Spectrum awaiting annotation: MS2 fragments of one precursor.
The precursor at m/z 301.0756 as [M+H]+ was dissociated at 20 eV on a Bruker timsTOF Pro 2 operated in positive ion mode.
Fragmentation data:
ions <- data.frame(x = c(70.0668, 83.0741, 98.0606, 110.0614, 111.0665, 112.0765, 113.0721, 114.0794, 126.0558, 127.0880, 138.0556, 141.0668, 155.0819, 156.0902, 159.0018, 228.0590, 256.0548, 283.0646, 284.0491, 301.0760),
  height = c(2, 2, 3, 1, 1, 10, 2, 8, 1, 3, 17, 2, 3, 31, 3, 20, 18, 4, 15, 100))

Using [M+H]+, the arithmetic 301.0756 - 1.0073 gives 300.0683 Da for M.
Accurate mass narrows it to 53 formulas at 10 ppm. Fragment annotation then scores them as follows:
C8H11F3N4O5 +0.6 ppm, 99%
C14H12N4O2S +0.8 ppm, 99%
C13H14ClFN2O3 +2.1 ppm, 98%
Both C13H14ClFN2O3 and C8H11F3N4O5 account for the product ions equally. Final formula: C13H14ClFN2O3 (+2.1 ppm, RDBE 7).
Proposed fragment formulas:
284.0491 C13H12ClFNO3+, loss of ammonia (H3N)
283.0646 C13H13ClFN2O2+, loss of water (H2O)
256.0548 C12H12ClFNO2+, loss of formamide (or NH3 + CO) (CH3NO)
228.0590 C11H12ClFNO+, loss of C2H3NO2
159.0018 C7H5ClFO+, loss of C6H10N2O2
156.0902 C7H12N2O2+, loss of C6H3ClFO
155.0819 C7H11N2O2+, loss of C6H4ClFO
114.0794 C5H10N2O+, loss of C8H5ClFO2
112.0765 C6H10NO+, loss of C7H5ClFNO2
Substructures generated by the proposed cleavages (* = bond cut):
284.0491 *C(=O)C1CCN(C(=O)COc2ccc(F)cc2Cl)C1
256.0548 *C1CCN(C(=O)COc2ccc(F)cc2Cl)C1
159.0018 *COc1ccc(F)cc1Cl
156.0902 *CC(=O)N1CCC(C(N)=O)C1
Verdict: NC(=O)C1CCN(C(=O)COc2ccc(F)cc2Cl)C1 (formula C13H14ClFN2O3).
